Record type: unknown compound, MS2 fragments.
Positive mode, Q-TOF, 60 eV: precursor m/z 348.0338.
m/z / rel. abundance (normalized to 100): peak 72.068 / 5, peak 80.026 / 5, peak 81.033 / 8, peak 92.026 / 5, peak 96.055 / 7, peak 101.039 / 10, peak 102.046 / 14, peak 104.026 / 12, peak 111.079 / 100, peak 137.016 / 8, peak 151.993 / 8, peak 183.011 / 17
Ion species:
[M+H]+
State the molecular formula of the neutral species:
C13H15Cl2N3O2S
Functional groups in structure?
sulfone, benzene ring, aryl chloride
Assigned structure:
Cc1nnc(CS(=O)(=O)C(C)c2ccc(Cl)c(Cl)c2)n1C
